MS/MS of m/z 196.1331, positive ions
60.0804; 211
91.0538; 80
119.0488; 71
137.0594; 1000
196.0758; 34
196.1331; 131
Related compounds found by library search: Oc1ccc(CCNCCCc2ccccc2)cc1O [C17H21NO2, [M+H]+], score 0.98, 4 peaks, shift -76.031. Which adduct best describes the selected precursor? [M]+. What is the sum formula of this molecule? C11H18NO2+. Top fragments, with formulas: 137.0594 C8H9O2+; 91.0538 C7H7+; 60.0804 C3H10N+. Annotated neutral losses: C3H9N (trimethylamine) to 137.0594. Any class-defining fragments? 91.0538 = benzyl/tropylium; 60.0804 = protonated trimethylamine. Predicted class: Phenols. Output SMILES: C[N+](C)(C)CCc1ccc(O)c(O)c1. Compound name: Coryneine. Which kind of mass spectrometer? Orbitrap ID-X. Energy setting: NCE 30%.
